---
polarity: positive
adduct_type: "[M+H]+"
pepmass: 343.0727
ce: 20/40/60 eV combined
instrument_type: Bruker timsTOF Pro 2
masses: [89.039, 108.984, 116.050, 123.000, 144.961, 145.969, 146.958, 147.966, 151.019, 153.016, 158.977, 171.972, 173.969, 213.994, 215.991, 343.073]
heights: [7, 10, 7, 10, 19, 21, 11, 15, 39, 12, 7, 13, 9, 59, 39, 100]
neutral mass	342.0650
precursor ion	C14H17Cl2N4O2+
fragments	213.994 C8H6Cl2N3+; 145.969 C6H4Cl2+; 144.961 C6H3Cl2+
formula	C14H16Cl2N4O2
rdbe	8
groups	amide; alcohol; benzene ring; aryl chloride
smiles	CC(C)C(O)CNC(=O)c1cnnn1-c1cccc(Cl)c1Cl
